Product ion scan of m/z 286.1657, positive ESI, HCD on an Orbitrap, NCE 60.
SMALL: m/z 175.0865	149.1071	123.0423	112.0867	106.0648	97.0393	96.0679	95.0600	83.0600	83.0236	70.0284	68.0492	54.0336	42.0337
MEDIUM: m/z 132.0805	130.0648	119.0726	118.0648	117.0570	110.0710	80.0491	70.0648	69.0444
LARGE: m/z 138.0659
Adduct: [M+H]+
Neutral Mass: 285.1590
Precursor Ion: C15H20N5O+
Fragments: 138.0659 C6H8N3O+, 130.0648 C9H8N+, 118.0648 C8H8N+, 80.0491 C5H6N+, 69.0444 C3H5N2+
Diagnostic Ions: 70.0648 = pyrrolinium (proline/pyrrolidine immonium)
Formula: C15H19N5O
Rdbe: 9
Groups: urea; pyridine; pyrrolidine; pyrazole
Smiles: Cc1cc(NC(=O)N2CCCC2c2cccnc2)n(C)n1
